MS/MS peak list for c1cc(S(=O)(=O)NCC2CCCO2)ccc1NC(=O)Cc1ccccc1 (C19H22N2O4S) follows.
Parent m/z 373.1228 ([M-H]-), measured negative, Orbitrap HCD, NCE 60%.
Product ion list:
abundant (above 30% of base peak)	133.040; 281.060 [C12H13N2O4S-]; 91.055 [C7H7-]; 64.970 [HO2S-]
less abundant (5-30%)	181.992 [C7H4NO3S-]; 92.050 [C6H6N-]; 63.962 [O2S-]; 186.038; 78.973 [HNO2S-]; 91.981 [CH2NO2S-]; 155.004 [C6H5NO2S-]; 107.037
